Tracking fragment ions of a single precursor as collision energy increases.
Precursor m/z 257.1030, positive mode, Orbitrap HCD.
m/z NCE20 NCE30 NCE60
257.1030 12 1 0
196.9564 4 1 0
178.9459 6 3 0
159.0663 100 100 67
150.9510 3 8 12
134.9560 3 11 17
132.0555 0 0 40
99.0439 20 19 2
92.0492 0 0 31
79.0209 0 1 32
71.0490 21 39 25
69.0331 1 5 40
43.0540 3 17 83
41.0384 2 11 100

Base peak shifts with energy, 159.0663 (C8H7N4+) first, then 41.0384 (C3H5+) at the top of the ramp.
- Ionization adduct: [M+H]+
- Can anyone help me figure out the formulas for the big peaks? 159.0663 C8H7N4+; 71.0490 C4H7O+; 69.0331 C4H5O+; 43.0540 C3H7+; 41.0384 C3H5+
- What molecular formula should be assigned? C13H12N4O2
- Annotation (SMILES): c1ccc2c(-c3noc(C4CCOC4)n3)n[nH]c2c1
